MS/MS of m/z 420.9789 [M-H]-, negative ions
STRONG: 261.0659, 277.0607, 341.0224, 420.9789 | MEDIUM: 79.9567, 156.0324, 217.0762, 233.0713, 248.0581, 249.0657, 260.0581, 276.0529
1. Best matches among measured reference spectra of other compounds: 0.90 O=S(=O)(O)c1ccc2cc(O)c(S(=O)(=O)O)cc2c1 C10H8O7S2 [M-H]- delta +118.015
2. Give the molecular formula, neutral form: C16H10N2O8S2
3. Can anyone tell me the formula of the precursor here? C16H9N2O8S2-
4. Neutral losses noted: O3S (sulfur trioxide) to 341.0224
5. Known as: Indigotindisulfonic acid
6. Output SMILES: O=C1C(c2[nH]c3ccc(S(=O)(=O)O)cc3c2O)=Nc2ccc(S(=O)(=O)O)cc21
7. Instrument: Orbitrap ID-X, MSn scans merged into one pseudo-MS2
8. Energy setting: stepped or merged NCE 20/40/45/60
